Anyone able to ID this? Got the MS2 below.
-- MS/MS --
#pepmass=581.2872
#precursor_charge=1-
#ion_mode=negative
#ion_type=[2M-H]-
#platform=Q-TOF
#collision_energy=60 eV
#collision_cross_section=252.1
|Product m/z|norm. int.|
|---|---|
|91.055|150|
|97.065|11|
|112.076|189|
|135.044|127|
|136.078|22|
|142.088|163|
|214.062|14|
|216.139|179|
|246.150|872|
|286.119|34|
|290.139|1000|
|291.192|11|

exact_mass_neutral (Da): 291.1471
Precursor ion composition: C32H41N2O8-
Identify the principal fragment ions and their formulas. 290.139 C16H20NO4-; 246.150 C15H20NO2-; 112.076 C6H10NO-
Fragment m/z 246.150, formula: C15H20NO2-
Based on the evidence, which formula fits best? C16H21NO4
Equivalents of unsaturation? 7
Identify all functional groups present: carboxylic acid; amide; benzene ring
Which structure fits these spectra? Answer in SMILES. O=C(CC1CCOCC1)NCCc1ccc(C(=O)O)cc1
Assigned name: 4-{2-[2-(oxan-4-yl)acetamido]ethyl}benzoic acid
